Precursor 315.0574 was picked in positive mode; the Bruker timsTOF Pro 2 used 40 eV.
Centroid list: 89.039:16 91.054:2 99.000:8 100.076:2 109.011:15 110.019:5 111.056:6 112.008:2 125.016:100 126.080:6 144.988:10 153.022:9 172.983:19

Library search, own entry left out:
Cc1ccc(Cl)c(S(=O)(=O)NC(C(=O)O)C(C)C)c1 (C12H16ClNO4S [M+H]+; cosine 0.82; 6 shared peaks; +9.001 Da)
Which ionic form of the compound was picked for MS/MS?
[M+H]+
Exact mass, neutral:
314.0492
Determine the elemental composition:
C13H15ClN2O3S
Which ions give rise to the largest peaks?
172.983 C7H6ClOS+; 144.988 C6H6ClS+; 111.056 C5H7N2O+; 109.011 C6H5S+; 89.039 C7H5+
Which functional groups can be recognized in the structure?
sulfonamide, benzene ring, aryl chloride
Translate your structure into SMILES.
CCc1onc(C)c1NS(=O)(=O)c1cc(C)ccc1Cl
